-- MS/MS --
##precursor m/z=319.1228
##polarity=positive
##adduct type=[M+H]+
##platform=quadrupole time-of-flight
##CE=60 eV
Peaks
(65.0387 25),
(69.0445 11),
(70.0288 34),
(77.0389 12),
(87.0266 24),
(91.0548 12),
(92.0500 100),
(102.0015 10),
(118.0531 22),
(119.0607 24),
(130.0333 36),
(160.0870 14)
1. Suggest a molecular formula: C15H18N4O2S
2. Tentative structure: CC1NC(C(=O)N2CCSCC2)=NN(c2ccccc2)C1=O
3. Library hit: 5-methyl-1-phenyl-3-(thiomorpholine-4-carbonyl)-1,4,5,6-tetrahydro-1,2,4-triazin-6-one
